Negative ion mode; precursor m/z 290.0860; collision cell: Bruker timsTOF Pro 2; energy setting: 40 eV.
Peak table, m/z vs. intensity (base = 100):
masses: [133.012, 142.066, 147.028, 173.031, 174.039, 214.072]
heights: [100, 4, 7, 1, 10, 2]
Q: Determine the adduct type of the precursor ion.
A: [M-H]-
Q: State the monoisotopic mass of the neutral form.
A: 291.0929
Q: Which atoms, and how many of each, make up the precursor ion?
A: C15H16NO3S-
Q: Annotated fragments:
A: 174.039 C10H8NS-; 147.028 C9H7S-; 133.012 C8H5S-
Q: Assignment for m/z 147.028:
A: C9H7S-
Q: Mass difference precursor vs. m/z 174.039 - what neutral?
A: C5H8O3
Q: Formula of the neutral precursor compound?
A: C15H17NO3S
Q: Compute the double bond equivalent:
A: 8
Q: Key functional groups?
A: carboxylic acid; methoxy; tertiary amine; benzene ring; pyrrolidine; thiophene
Q: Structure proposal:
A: O(C)C1(C(=O)O)CCN(Cc2csc3ccccc23)C1
